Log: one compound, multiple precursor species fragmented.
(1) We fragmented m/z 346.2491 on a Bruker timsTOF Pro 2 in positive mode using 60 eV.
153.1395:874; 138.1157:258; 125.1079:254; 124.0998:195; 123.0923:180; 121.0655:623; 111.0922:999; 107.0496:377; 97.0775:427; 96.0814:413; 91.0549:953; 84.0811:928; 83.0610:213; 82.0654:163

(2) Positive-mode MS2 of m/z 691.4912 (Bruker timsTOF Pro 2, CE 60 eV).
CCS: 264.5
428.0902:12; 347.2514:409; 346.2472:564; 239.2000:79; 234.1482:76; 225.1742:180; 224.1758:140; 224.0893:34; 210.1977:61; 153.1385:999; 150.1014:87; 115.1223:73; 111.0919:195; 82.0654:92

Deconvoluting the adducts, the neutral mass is 345.2418 from 346.2491 as [M+H]+; 345.2420 from 691.4912 as [2M+H]+.
Formula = C20H31N3O2
Fragments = from the [M+H]+ precursor, 153.1395 C9H17N2+; 121.0655 C8H9O+; 111.0922 C6H11N2+; 91.0549 C7H7+; 84.0811 C5H10N+
Smiles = CCC(Oc1ccccc1C)C(=O)N1CC(N2CCN(CC)CC2)C1
